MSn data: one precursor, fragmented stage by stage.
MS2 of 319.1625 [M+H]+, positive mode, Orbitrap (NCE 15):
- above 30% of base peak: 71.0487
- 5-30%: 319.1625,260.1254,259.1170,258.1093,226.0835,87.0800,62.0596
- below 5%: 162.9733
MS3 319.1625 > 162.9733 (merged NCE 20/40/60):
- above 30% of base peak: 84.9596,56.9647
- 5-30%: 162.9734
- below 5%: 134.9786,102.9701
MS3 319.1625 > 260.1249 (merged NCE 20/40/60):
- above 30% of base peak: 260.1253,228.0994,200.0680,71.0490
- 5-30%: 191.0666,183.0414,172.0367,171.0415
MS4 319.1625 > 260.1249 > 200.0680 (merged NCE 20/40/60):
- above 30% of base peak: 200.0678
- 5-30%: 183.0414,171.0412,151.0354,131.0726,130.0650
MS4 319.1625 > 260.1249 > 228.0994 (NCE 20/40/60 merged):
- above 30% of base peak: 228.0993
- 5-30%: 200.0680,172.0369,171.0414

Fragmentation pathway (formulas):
C15H22F3N2O2+ -(C2H5NO)-> C13H17F3NO+ -(C3H8O)-> C10H9F3N+
C15H22F3N2O2+ -(C2H5NO)-> C13H17F3NO+ -(CH4O)-> C12H13F3N+
FORMULA	C15H21F3N2O2
CLASS	Benzene and substituted derivatives / Trifluoromethylbenzenes
SMILES	COCCCCC(=NOCCN)c1ccc(C(F)(F)F)cc1
NAME	fluvoxamine
